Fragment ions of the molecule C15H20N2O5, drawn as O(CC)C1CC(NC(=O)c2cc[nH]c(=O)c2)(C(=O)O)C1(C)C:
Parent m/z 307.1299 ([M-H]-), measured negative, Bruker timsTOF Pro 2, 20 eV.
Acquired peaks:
263.141:999 307.131:562 217.098:279 163.051:227 207.041:93 148.028:80 94.030:53 122.025:35 190.087:30
CCS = 176.2
